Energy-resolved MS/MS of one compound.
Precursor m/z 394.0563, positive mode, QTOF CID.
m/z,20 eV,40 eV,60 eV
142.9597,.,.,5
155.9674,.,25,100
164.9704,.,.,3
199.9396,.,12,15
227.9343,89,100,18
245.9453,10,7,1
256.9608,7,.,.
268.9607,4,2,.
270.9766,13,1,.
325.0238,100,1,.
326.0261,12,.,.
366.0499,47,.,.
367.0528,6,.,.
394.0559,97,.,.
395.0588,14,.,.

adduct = [M+H]+
formula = C16H16ClN5OS2
smiles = O=C(c1csc(-c2ccc(Cl)s2)n1)N1CCCC(Cn2ccnn2)C1
